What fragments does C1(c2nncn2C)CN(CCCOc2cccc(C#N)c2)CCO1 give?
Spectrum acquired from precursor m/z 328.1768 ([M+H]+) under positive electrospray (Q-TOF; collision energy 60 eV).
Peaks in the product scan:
ProductMz: 70.0658; 72.0814; 77.0392; 82.0657; 84.0566; 85.0533; 96.0560; 96.0814; 97.0887; 98.0604; 98.0960; 100.0763; 102.0345; 104.0501; 110.0717; 112.0510; 120.0451; 130.0407; 132.0450; 140.0829
Abundance: 6; 5; 16; 6; 52; 25; 8; 18; 9; 31; 5; 59; 100; 51; 52; 5; 17; 22; 90; 10
ion: C4H8N+; C4H10N+; C6H5+; C5H8N+; C3H6N3+; -; C4H6N3+; C6H10N+; C6H11N+; C5H8NO+; C6H12N+; C5H10NO+; C7H4N+; C7H6N+; C5H8N3+; C4H6N3O+; C7H6NO+; -; C8H6NO+; C6H10N3O+
CCS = 172.6
